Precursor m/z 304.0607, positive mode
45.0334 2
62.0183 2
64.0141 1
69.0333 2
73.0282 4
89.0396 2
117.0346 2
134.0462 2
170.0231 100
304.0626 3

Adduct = [M+H]+
Formula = C10H11ClFN5O3
Fragments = 170.0231 C5H5ClN5+; 73.0282 C3H5O2+
Class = Nucleosides, nucleotides, and analogues > Purine nucleosides > Purine 2-deoxyribonucleosides
Name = Clofarabine
Smiles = O1C(CO)C(O)C(F)C1n1cnc2c(N)nc(Cl)nc21
Instrument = Orbitrap ID-X
Collision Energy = NCE 30%
